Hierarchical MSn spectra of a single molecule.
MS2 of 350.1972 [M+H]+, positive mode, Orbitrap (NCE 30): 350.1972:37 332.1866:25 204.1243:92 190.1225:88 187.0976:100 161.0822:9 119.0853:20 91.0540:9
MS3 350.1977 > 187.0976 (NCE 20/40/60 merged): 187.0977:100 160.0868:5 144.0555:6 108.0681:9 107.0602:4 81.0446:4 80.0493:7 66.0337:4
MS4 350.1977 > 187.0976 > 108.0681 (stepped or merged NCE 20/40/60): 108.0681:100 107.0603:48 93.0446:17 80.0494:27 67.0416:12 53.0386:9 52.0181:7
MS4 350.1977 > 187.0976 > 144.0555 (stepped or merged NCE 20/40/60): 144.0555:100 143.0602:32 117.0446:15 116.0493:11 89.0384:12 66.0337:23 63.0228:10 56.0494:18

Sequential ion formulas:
C20H24N5O+ -(C10H13NO)-> C10H11N4+ -(C4H3N2)-> C6H8N2+
C20H24N5O+ -(C10H13NO)-> C10H11N4+ -(C2H5N)-> C8H6N3+
FORMULA: C20H23N5O
SMILES: CCC(C(=O)NCCNc1ccc(-n2cccc2)nn1)c1ccccc1
